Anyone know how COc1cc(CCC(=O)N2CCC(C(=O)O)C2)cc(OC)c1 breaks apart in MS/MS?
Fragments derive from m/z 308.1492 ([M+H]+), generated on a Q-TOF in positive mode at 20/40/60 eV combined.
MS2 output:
strong (>30%): 116.0714 151.0763 165.0919 193.0869 308.1500
medium (5-30%): 77.0397 91.0551 98.0610 103.0550 105.0709 121.0657 150.0680
